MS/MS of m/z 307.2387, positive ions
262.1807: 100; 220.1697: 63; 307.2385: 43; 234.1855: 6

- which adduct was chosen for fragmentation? [M+H]+
- Which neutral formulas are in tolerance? C18H30N2O2 (+2.3 ppm), C16H35O3P (-3.1 ppm), C17H35ClO2 (-3.7 ppm), C15H34N2O2S (-8.7 ppm), C13H28F2N6 (-9.6 ppm); 9 CHNOPSFCl formulas within 10 ppm
- Best-fit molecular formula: C18H30N2O2
- So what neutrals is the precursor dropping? C2H7N (dimethylamine or ethylamine) to 262.1807
- Which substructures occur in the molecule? amide
- Report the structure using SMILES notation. CCNC(=O)CC12CC3CC(C1)CC(CC(=O)NCC)(C3)C2
- Instrument: Bruker timsTOF Pro 2
- Which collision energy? 20 eV
- Collision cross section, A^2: 177.1
